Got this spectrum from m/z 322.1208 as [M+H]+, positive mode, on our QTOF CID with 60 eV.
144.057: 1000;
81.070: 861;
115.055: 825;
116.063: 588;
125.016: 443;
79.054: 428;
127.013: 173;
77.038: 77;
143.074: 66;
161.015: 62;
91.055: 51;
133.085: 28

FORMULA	C17H20ClNO3
PRECURSOR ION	C17H21ClNO3+
SMILES	Clc1ccccc1C1CC1C(=O)NC1CCC(C(=O)O)CC1
